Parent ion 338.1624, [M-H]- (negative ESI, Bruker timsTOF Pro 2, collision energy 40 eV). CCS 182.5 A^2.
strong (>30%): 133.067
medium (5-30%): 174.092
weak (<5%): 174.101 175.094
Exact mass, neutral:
339.1695
Fragment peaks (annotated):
174.092 C11H12NO-, 133.067 C9H9O-
What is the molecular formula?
C18H21N5O2
Hydrogen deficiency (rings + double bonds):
11
Contained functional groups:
urea; benzene ring; furan
Please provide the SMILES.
Cc1c(C(C)NC(=O)NCc2nnc3n2CCC3)oc2ccccc12
